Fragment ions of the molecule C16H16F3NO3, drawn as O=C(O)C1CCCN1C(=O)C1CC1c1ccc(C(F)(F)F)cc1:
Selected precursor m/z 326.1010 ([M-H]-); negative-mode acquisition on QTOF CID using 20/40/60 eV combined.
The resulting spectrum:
326.1008;999(C16H15F3NO3-) 282.1107;208(C15H15F3NO-) 262.1046;28(C15H14F2NO-) 254.1157;43(C14H15F3N-) 234.1096;71(C14H14F2N-) 226.0854;34(C12H11F3N-) 214.1039;26 213.0529;25(C11H8F3O-) 211.0377;236(C11H6F3O-) 198.0299;38(C10H5F3O-) 193.0465;22(C11H7F2O-) 185.0583;28(C10H8F3-) 145.0269;66(C7H4F3-) 114.0559;29(C5H8NO2-)
